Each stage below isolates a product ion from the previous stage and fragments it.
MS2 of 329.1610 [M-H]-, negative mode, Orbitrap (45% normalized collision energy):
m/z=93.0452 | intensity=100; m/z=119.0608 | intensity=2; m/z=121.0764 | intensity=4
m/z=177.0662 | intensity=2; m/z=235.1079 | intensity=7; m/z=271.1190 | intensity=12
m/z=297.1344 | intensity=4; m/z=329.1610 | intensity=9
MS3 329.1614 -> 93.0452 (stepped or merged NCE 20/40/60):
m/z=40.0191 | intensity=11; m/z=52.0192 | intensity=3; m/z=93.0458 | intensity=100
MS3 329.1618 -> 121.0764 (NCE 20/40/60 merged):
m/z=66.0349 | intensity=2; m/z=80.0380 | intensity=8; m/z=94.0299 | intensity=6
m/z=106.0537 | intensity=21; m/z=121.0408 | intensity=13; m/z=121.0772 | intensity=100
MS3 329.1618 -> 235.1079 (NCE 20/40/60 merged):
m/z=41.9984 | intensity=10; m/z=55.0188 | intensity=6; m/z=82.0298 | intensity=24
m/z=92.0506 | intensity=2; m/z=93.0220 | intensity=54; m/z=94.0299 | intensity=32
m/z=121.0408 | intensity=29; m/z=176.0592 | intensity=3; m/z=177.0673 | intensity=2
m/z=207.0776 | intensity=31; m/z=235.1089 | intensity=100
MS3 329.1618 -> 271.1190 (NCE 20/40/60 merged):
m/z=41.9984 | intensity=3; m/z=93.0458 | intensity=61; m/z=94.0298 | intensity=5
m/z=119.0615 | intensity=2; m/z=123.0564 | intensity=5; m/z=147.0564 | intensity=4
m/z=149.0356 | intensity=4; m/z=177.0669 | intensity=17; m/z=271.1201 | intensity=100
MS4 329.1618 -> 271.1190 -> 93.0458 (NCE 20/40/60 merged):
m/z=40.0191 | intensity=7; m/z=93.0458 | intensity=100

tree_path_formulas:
C17H21N4O3- -(C12H16N2O3)-> C5H5N2-
C17H21N4O3- -(C10H12N2O3)-> C7H9N2-
C17H21N4O3- -(C5H6N2)-> C12H15N2O3-
C17H21N4O3- -(C3H6O)-> C14H15N4O2- -(C9H10N2O2)-> C5H5N2-
{"formula": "C17H22N4O3", "smiles": "c1c(CNC(=O)C2CCc3nc[nH]c3C2)ccnc1OCCOC"}
